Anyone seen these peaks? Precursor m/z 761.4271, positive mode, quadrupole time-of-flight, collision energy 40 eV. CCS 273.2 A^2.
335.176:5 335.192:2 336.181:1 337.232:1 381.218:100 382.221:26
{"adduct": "[2M+H]+", "formula": "C23H28N2O3", "fragments": "381.218 C23H29N2O3+; 335.176 C21H23N2O2+", "smiles": "CCOC(=O)c1[nH]c(C)c(C(=O)N2C3CCC2CC(c2ccccc2)C3)c1C"}
